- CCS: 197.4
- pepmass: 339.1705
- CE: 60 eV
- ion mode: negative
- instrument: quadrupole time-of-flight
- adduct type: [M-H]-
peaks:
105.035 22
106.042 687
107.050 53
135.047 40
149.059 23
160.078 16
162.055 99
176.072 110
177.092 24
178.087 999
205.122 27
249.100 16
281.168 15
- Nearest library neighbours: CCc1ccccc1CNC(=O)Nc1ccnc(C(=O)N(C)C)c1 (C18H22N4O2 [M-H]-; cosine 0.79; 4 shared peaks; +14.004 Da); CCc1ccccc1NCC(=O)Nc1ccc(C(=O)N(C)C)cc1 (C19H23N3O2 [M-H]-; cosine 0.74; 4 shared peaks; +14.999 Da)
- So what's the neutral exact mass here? 340.1787
- Which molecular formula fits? C20H24N2O3
- Annotate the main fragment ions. 178.087 C10H12NO2-; 176.072 C10H10NO2-; 162.055 C9H8NO2-; 107.050 C7H7O-; 106.042 C7H6O-
- Proposed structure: Cc1ccc(NC(=O)COc2cc(C(=O)N(C)C)ccc2C)cc1C
